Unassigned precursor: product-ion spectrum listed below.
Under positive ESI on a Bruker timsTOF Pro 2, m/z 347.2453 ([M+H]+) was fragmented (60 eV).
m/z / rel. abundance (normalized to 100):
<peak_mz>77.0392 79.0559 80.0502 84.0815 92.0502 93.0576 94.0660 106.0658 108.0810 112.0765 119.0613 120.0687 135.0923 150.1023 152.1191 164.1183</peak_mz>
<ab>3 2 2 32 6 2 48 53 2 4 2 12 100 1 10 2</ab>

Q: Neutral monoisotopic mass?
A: 346.2369
Q: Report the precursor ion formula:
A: C19H31N4O2+
Q: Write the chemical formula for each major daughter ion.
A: 135.0923 C8H11N2+; 120.0687 C7H8N2+; 106.0658 C7H8N+; 94.0660 C6H8N+; 84.0815 C5H10N+
Q: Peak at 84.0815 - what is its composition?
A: C5H10N+
Q: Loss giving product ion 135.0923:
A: C11H20N2O2
Q: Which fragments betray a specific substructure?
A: 84.0815 = tetrahydropyridinium (piperidine type)
Q: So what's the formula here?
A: C19H30N4O2
Q: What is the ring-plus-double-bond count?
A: 7
Q: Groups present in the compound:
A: amide; aniline nitrogen; pyridine; piperidine
Q: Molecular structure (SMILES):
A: CN(C)c1cccc(CNC(=O)C2CCCN(C(=O)C(C)(C)C)C2)n1
